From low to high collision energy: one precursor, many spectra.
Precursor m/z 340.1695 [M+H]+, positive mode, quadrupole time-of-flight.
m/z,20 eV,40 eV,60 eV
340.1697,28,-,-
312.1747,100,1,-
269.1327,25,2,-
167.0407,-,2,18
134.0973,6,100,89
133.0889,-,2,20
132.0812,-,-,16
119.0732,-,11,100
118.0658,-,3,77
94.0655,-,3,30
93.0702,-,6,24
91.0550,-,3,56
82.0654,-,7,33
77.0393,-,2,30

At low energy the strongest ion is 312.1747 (C15H26N3O2S+), but at high energy 119.0732 (C8H9N+) outgrows it.
1. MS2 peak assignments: 312.1747 C15H26N3O2S+; 269.1327 C13H21N2O2S+; 167.0407 C8H9NOS+; 134.0973 C9H12N+; 133.0889 C9H11N+; 132.0812 C9H10N+; 119.0732 C8H9N+; 118.0658 C8H8N+
2. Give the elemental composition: C16H25N3O3S
3. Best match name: (3R)-4-[3-(dimethylamino)-4-methylbenzenesulfonyl]-3-ethyl-1,4-diazepan-2-one
4. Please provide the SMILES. N1CCCN(S(=O)(=O)c2ccc(C)c(N(C)C)c2)C(CC)C1=O
